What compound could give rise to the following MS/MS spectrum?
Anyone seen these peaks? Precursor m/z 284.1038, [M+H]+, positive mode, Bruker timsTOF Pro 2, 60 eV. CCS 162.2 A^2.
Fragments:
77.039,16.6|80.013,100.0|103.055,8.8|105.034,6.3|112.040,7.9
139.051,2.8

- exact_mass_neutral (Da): 283.0957
- Any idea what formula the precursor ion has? C15H14N3O3+
- Fragment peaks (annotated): 80.013 C4H2NO+, 77.039 C6H5+
- Label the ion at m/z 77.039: C6H5+
- Lost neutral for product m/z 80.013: C11H12N2O2
- Can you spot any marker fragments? 77.039 = phenyl
- Which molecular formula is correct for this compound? C15H13N3O3
- RDBE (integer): 11
- Groups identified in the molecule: methoxy; benzene ring
- Write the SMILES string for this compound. COc1ccc(=O)n(Cc2cc(-c3ccccc3)on2)n1
